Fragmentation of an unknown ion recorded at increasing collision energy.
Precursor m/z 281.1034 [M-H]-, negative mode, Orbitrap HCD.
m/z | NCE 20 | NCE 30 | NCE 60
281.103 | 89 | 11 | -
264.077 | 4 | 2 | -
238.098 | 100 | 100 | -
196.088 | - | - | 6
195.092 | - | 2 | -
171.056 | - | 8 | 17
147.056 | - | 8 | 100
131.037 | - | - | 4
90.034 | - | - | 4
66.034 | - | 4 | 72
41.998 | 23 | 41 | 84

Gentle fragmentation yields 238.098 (C14H12N3O-) as the main ion, while stronger fragmentation makes 147.056 (C8H7N2O-) the main ion.
{"fragments": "238.098 C14H12N3O-, 171.056 C10H7N2O-, 147.056 C8H7N2O-, 66.034 C4H4N-, 41.998 CNO-", "formula": "C15H14N4O2", "class": "Indoles and derivatives / Indolines", "smiles": "CC(=C1C(=O)Nc2ccc(NC(N)=O)cc21)c1ccc[nH]1"}
